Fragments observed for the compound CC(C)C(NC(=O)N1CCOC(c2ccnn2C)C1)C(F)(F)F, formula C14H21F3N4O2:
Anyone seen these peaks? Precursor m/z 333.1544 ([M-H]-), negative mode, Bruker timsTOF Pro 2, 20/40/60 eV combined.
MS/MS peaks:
- 166.098:100
- 84.046:61
- 136.088:46
- 333.155:35
- 81.046:20
- 123.057:19
- 66.035:7
- 68.996:3
